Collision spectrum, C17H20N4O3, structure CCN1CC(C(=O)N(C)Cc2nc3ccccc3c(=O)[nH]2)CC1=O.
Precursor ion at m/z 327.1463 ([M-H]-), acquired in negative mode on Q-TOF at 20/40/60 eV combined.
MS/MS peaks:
145.040 12, 158.048 6, 188.083 100, 327.147 61
CCS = 179.4
